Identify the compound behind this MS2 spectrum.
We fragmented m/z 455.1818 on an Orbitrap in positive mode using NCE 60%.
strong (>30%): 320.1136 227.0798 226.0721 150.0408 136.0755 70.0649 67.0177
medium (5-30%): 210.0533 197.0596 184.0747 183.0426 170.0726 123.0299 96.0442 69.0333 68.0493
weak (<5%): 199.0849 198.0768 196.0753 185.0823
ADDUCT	[M+H]+
NEUTRAL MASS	454.1753
PRECURSOR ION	C25H23N6O3+
FRAGMENTS	320.1136 C17H14N5O2+; 226.0721 C11H8N5O+; 136.0755 C8H10NO+; 70.0649 C4H8N+; 67.0177 C4H3O+
DIAGNOSTIC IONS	70.0649 = pyrrolinium (proline/pyrrolidine immonium)
FORMULA	C25H22N6O3
RDBE	18
GROUPS	amide, benzene ring, pyrrolidine, imidazole, pyrimidine, alkyne
SMILES	CC#CC(=O)N1CCC(n2c(=O)n(-c3ccc(Oc4ccccc4)cc3)c3c(N)ncnc32)C1
NAME	Tirabrutinib
